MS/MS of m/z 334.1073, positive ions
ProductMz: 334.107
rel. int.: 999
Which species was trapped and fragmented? [M]+. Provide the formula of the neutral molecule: C20H16NO4+. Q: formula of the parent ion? C20H16NO4+. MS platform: Orbitrap ID-X. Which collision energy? NCE 20.
